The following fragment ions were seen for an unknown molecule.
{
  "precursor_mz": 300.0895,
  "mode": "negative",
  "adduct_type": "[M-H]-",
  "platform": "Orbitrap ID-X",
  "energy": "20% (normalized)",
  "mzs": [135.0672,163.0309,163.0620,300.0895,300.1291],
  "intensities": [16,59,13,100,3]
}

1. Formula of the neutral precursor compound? C14H12FN5O2
2. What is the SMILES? Cc1cc(-c2nnc(NC(=O)c3ccc(F)cc3)o2)n(C)n1
